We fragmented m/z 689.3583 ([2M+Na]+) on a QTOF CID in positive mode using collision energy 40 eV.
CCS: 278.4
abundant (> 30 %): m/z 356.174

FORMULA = C21H23N3O
PRECURSOR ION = C42H46N6NaO2+
FRAGMENTS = 356.174 C21H23N3NaO+
